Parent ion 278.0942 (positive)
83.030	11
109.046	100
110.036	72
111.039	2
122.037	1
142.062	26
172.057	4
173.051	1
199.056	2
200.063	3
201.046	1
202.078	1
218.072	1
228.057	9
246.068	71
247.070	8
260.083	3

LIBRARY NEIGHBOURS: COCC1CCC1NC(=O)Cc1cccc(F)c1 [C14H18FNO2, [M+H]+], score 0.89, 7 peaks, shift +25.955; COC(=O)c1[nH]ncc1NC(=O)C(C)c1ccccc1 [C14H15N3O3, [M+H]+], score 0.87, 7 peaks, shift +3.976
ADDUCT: [M+H]+
CANDIDATE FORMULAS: C13H12FN3O3 (+2.4 ppm), C10H19ClF3NS (-3.5 ppm), C10H16ClF4NO (+4.6 ppm), C13H12F5N (-7.5 ppm); 33 CHNOPSFCl formulas within 10 ppm
FORMULA: C13H12FN3O3
FRAGMENTS: 246.068 C12H9FN3O2+, 228.057 C12H7FN3O+, 109.046 C7H6F+
DIAGNOSTIC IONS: 109.046 = fluorobenzyl
RDBE: 9
SMILES: c1ccc(CC(=O)Nc2c[nH]nc2C(=O)OC)cc1F
INSTRUMENT: Bruker timsTOF Pro 2
COLLISION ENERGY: stepped 20/40/60 eV
